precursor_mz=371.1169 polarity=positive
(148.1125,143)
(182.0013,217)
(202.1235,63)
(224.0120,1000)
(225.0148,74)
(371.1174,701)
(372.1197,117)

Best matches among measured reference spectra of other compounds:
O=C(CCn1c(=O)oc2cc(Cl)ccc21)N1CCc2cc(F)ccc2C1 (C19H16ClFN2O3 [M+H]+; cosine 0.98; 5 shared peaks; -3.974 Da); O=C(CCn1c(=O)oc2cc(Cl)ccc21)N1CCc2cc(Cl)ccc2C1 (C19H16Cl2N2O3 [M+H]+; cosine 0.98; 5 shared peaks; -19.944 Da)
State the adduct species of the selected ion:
[M+H]+
If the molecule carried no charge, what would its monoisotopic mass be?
370.1084
Candidate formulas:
C20H19ClN2O3 (+3.3 ppm), C21H22O2S2 (+9.5 ppm), C13H18N6O5S (+10.0 ppm); 126 CHNOPSFCl formulas within 10 ppm
What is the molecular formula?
C20H19ClN2O3
Precursor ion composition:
C20H20ClN2O3+
Fragmentation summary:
224.0120 C10H7ClNO3+; 202.1235 C13H16NO+; 182.0013 C8H5ClNO2+; 148.1125 C10H14N+
Connectivity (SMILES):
CC1Cc2ccccc2CN1C(=O)CCn1c(=O)oc2cc(Cl)ccc21
Which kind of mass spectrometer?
Bruker timsTOF Pro 2
CE:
20 eV
CCS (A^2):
190.4
